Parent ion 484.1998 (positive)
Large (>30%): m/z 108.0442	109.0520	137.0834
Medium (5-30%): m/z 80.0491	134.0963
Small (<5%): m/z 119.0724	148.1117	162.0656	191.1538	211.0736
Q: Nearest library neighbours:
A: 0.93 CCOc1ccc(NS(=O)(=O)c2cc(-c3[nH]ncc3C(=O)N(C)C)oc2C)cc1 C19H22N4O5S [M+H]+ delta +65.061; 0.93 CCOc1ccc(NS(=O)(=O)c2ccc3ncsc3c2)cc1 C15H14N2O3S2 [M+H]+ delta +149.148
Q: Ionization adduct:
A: [M+H]+
Q: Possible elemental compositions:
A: C18H34ClN5O6S (+1.4 ppm), C21H31Cl2N7O2 (+1.9 ppm), C14H33N3O15 (+2.8 ppm), C24H29N5O4S (-3.1 ppm), C20H30F4N3O4P (+3.1 ppm); 122 CHNOPSFCl formulas within 5 ppm
Q: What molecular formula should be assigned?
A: C24H29N5O4S
Q: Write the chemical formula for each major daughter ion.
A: 191.1538 C12H19N2+; 162.0656 C8H8N3O+; 137.0834 C8H11NO+; 134.0963 C9H12N+; 109.0520 C6H7NO+; 108.0442 C6H6NO+; 80.0491 C5H6N+
Q: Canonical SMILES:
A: CCOc1ccc(NS(=O)(=O)c2cc(C(=O)N3CCN(c4cccc(C)c4)C(C)C3)n[nH]2)cc1
Q: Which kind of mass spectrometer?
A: Orbitrap ID-X
Q: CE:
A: 60% (normalized)
